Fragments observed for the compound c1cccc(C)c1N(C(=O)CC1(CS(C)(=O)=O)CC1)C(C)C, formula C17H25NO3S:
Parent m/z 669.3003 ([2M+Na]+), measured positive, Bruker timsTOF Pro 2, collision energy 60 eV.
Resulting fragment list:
strong (>30%): 346.146 [C17H25NNaO3S+]
medium (5-30%): 134.061 [C8H8NO+] 176.108 [C11H14NO+] 266.153 [C16H21NNaO+]
Collision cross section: 260.8
